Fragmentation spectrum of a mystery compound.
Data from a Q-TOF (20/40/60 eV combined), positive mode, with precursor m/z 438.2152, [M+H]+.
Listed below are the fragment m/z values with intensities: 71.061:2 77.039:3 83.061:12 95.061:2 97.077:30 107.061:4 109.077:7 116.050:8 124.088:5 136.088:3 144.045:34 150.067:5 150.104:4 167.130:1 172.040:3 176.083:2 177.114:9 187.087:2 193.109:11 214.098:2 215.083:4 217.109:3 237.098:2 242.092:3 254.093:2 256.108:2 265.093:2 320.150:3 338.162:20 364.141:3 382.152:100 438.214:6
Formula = C23H27N5O4
Groups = amide; carbamate; benzene ring; piperazine; imidazole
Smiles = Cn1ccnc1C1CN(C(=O)OC(C)(C)C)CCN1C(=O)c1cc(-c2ccccc2)no1
